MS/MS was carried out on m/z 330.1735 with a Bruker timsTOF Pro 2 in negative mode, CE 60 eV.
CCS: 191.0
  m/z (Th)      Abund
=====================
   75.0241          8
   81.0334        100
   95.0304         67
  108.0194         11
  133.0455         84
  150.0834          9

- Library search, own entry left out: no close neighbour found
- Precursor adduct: [M-H]-
- Possible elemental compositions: C17H22FN5O (-0.2 ppm), C13H27F2NO6 (+0.4 ppm), C9H24ClF2N9 (-1.1 ppm), C18H31Cl2N (-7.8 ppm), C17H27F2NOS (+8.0 ppm); 26 CHNOPSFCl formulas within 10 ppm
- What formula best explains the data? C17H22FN5O
- Major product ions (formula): 133.0455 C9H6F-; 108.0194 C4H2N3O-; 95.0304 C6H4F-; 75.0241 C6H3-
- Proposed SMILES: n1(CCN(C)C)cc(NC(=O)NC2CCc3cc(F)ccc32)cn1
- Annotated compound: 3-{1-[2-(dimethylamino)ethyl]-1H-pyrazol-4-yl}-1-(5-fluoro-2,3-dihydro-1H-inden-1-yl)urea
